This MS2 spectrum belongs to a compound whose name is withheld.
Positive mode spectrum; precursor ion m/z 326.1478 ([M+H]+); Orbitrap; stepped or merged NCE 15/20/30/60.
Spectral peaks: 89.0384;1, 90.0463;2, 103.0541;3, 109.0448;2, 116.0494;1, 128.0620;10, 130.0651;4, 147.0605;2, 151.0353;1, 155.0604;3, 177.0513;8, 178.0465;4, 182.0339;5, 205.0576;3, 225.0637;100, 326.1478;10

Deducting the [M+H]+ adduct from the precursor gives 326.1478 - 1.0073 = 325.1405 Da.
Taking C16H18F3N3O from the 21 candidates at 5 ppm (+1.0 ppm error, RDBE 8).
Fragment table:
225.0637 C11H8F3N2+, loss of C5H11NO
205.0576 C11H7F2N2+, loss of C5H12FNO
178.0465 C10H6F2N+, loss of C6H13FN2O
155.0604 C10H7N2+, loss of C6H12F3NO
130.0651 C9H8N+, loss of C7H11F3N2O
Proposed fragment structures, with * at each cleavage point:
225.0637 *Cc1ccc(-n2ccc(C(F)(F)F)n2)cc1
155.0604 *Cc1ccc(-n2ccc(*)n2)cc1
The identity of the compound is FC(F)(F)c1ccn(-c2ccc(CNC3CCOCC3)cc2)n1, formula C16H18F3N3O.
